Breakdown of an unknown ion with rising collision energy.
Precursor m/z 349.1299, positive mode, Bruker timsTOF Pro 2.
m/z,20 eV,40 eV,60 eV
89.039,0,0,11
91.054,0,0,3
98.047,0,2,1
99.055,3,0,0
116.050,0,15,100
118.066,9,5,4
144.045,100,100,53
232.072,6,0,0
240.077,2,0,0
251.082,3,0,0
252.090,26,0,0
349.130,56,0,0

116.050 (C8H6N+) becomes the base peak at high energy, while 144.045 (C9H6NO+) holds that role at low energy.
{"adduct": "[M+H]+", "fragments": "252.090 C15H12N2O2+; 144.045 C9H6NO+; 116.050 C8H6N+; 89.039 C7H5+", "formula": "C19H16N4O3", "smiles": "Cc1nnc(COc2ccc(NC(=O)c3ccc4cc[nH]c4c3)cc2)o1"}
